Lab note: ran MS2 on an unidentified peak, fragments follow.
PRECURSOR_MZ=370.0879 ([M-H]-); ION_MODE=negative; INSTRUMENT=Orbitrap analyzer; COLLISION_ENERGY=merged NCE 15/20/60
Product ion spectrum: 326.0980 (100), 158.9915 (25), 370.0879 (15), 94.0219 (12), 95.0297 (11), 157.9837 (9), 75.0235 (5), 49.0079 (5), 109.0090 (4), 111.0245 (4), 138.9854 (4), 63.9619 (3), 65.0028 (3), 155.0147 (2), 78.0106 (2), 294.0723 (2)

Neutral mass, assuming [M-H]-: 370.0879 + 1.0073 = 371.0952 Da.
Filtering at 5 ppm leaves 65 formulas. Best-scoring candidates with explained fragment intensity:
C15H18FN3O5S +0.2 ppm, 100%
C11H17N9O2S2 +1.4 ppm, 88%
C10H19ClFN7O3S +2.5 ppm, 98%
C12H16F3N3O7 +3.1 ppm, 95%
Fragment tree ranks C15H18FN3O5S first (+0.2 ppm, RDBE 8).
The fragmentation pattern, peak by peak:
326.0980 C14H17FN3O3S-, loss of carbon dioxide (CO2)
138.9854 C6H3O2S-, loss of C9H14FN3O3
109.0090 C6H2FO-, loss of C9H15N3O4S
95.0297 C6H4F-, loss of C9H13N3O5S
94.0219 C6H3F-, loss of C9H14N3O5S
75.0235 C6H3-, loss of C9H14FN3O5S
63.9619 O2S-, loss of C15H17FN3O3
Putative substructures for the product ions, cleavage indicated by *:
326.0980 *c1ccc(S(=O)(=O)Nc2c(C)nn(CCOC)c2C)cc1F
95.0297 *c1ccc(*)c(F)c1
94.0219 *c1ccc(*)c(F)c1
With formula C15H18FN3O5S, the structure that explains the spectrum is COCCn1nc(C)c(NS(=O)(=O)c2ccc(C(=O)O)c(F)c2)c1C.
